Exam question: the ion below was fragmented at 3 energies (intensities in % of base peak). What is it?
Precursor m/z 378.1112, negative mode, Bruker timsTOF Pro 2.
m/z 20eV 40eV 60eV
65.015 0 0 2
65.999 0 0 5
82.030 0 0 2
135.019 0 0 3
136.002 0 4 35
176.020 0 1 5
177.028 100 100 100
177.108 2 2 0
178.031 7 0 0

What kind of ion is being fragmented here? [M-H]-. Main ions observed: 177.028 C6H4F3N2O-. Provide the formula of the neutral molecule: C15H20F3N3O3S. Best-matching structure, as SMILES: CN(C(=O)CS(=O)Cc1nc(O)cc(C(F)(F)F)n1)C1CCCCC1.
